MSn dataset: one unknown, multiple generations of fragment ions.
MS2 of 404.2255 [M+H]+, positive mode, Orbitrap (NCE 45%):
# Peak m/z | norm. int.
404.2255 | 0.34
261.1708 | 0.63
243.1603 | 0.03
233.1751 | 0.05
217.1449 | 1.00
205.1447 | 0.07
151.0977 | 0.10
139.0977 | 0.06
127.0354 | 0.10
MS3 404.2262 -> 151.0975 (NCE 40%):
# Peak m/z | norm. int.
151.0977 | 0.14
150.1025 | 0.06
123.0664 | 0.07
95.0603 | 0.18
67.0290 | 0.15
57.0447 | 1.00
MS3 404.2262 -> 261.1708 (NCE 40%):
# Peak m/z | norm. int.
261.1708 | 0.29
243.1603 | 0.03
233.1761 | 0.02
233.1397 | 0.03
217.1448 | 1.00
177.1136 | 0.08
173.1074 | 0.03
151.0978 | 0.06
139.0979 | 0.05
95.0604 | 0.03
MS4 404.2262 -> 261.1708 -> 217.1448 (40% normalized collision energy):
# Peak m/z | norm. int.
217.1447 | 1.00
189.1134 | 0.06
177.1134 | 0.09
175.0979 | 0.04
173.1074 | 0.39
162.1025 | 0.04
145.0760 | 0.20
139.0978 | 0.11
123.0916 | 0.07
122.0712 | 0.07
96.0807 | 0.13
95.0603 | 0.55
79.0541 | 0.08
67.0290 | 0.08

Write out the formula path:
C21H28F2N5O+ -(C14H17F2NO)-> C7H11N4+
C21H28F2N5O+ -(C7H7F2N)-> C14H21N4O+ -(C2H4O)-> C12H17N4+
Q: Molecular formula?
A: C21H27F2N5O
Q: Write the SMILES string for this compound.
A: CCNc1cc(N2CCCC(CCC(=O)NCc3cc(F)cc(F)c3)C2)ncn1
